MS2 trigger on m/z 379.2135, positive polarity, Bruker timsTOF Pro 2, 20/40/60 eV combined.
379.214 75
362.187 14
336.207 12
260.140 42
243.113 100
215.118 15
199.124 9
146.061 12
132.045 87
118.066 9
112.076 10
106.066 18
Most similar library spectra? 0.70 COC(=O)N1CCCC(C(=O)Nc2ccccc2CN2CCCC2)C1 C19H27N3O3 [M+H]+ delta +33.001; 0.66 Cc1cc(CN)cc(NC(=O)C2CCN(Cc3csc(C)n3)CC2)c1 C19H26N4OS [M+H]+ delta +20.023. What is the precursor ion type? [M+H]+. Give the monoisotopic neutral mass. 378.2056. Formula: C22H26N4O2. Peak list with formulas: 260.140 C14H18N3O2+, 243.113 C14H15N2O2+, 132.045 C8H6NO+. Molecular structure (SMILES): NC(=O)N1CCC(C(=O)Nc2ccccc2CN2CCc3ccccc32)CC1. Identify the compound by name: N4-{2-[(2,3-dihydro-1H-indol-1-yl)methyl]phenyl}piperidine-1,4-dicarboxamide.
